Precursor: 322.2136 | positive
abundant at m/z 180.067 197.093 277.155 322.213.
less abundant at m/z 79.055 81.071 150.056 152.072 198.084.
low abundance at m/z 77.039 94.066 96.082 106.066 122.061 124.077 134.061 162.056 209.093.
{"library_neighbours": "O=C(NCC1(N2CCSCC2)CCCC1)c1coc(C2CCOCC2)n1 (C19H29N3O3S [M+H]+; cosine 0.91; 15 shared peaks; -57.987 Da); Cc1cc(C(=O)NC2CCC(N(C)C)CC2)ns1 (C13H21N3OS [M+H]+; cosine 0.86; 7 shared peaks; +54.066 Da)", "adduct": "[M+H]+", "neutral_mass": "321.2052", "candidate_formulas": "C10H27N9OS (+1.2 ppm), C17H27N3O3 (+3.4 ppm), C15H24FN7 (-4.4 ppm), C17H27F4N (-5.1 ppm), C11H28N7O2P (+6.6 ppm); 15 CHNOPSFCl formulas within 10 ppm", "formula": "C17H27N3O3", "fragments": "277.155 C15H21N2O3+; 197.093 C9H13N2O3+; 180.067 C9H10NO3+", "smiles": "CN(C)C1(CNC(=O)c2coc(C3CCOCC3)n2)CCCC1", "name": "N-{[1-(dimethylamino)cyclopentyl]methyl}-2-(oxan-4-yl)-1,3-oxazole-4-carboxamide", "instrument": "Bruker timsTOF Pro 2", "collision_energy": "20/40/60 eV combined", "ccs": "185.4"}
